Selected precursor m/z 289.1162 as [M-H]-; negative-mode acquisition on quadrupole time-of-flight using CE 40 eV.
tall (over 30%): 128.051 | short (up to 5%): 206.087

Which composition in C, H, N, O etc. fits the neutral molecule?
C16H16F2N2O
What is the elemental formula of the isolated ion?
C16H15F2N2O-
Identify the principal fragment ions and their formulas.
128.051 C9H6N-
SMILES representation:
O=C(NCCC1CC(F)(F)C1)c1ccnc2ccccc12
